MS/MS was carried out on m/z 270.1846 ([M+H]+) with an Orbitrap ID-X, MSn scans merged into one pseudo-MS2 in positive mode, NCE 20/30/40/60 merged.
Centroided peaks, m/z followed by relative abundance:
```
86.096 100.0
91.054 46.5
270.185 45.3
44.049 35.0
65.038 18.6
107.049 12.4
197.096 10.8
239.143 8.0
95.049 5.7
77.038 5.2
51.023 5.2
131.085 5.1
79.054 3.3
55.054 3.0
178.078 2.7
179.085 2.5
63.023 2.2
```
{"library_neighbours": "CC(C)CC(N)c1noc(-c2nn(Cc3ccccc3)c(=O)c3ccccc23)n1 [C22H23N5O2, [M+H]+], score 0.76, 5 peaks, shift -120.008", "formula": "C18H23NO", "diagnostic_ions": "91.054 = benzyl/tropylium; 77.038 = phenyl", "class": "Benzenoids > Benzene and substituted derivatives > Diphenylmethanes", "smiles": "CNCCCCOc1ccccc1Cc1ccccc1", "name": "Bifemelane"}
